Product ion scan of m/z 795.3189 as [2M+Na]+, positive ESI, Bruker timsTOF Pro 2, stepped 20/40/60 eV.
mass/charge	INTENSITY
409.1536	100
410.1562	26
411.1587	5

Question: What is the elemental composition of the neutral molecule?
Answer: C21H23FN2O4
